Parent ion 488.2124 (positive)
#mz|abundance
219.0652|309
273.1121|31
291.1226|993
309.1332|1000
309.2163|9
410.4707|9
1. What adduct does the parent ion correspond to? [M+NH4]+
2. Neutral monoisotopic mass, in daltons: 470.1788
3. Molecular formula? C22H30O11
4. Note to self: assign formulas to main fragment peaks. 309.1332 C16H21O6+; 291.1226 C16H19O5+; 273.1121 C16H17O4+; 219.0652 C12H11O4+
5. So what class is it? Lipids and lipid-like molecules > Fatty Acyls > Fatty acyl glycosides
6. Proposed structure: COc1cc2oc(=O)ccc2c(OC)c1CC(O)C(C)(C)OC1OC(CO)C(O)C(O)C1O
7. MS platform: Orbitrap ID-X
8. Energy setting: 15% (normalized)
